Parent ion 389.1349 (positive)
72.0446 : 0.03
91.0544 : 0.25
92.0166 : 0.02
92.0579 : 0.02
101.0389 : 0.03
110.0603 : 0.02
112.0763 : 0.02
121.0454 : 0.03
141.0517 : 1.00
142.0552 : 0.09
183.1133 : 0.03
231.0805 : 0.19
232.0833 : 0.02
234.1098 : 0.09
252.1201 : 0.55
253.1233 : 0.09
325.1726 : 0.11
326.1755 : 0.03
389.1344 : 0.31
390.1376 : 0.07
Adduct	[M+H]+
Formula	C17H22F2N2O4S
Fragments	141.0517 C8H7F2+; 91.0544 C7H7+
Diagnostic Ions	91.0544 = benzyl/tropylium
Smiles	CN(C)C(=O)C1CC2OCCC2N1S(=O)(=O)Cc1ccc(C(F)F)cc1
Instrument	Bruker timsTOF Pro 2
Collision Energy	stepped 20/40/60 eV
Ccs	176.9
